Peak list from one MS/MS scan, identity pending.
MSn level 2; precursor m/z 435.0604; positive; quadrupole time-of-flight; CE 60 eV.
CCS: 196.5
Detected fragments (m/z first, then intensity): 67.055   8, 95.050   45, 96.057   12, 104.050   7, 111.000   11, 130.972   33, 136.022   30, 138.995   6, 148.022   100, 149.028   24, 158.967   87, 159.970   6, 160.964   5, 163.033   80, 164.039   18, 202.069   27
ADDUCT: [M+H]+
FORMULA: C20H19ClN2O3S2
SMILES: O=C(NCc1nc2ccccc2s1)C1(S(=O)(=O)c2ccc(Cl)cc2)CCCC1
